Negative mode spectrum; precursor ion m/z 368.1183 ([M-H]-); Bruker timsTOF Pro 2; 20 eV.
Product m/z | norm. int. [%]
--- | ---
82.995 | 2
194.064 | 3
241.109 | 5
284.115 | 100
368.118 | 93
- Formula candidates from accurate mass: C18H19N5O2S (-1.0 ppm), C18H25ClNO3P (-1.3 ppm), C15H26ClFNO4P (-4.4 ppm), C12H21F2N5O4S (-7.2 ppm), C14H25ClFN3O3S (-9.1 ppm); 92 CHNOPSFCl formulas within 10 ppm
- What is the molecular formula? C18H19N5O2S
- Major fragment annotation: 284.115 C14H14N5O2-; 241.109 C13H13N4O-; 194.064 C10H12NOS-
- If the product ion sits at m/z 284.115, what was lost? C4H4S
- Best-matching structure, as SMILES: Cc1nc2ccc(NC(=O)C3CCCCN3C(=O)c3cccs3)cn2n1
